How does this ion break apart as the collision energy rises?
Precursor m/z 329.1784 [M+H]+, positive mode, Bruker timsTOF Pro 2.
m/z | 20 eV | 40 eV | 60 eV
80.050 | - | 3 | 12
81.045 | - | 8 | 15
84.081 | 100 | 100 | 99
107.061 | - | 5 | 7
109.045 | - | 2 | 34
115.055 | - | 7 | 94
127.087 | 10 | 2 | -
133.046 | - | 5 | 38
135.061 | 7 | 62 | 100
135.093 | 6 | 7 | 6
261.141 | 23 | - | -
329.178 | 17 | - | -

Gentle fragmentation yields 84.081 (C5H10N+) as the main ion, while stronger fragmentation makes 135.061 (C9H8F+) the main ion.
{"formula": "C18H21FN4O", "smiles": "O=C(NC1CCc2c(F)cccc21)N1CCCCC1c1cn[nH]c1"}
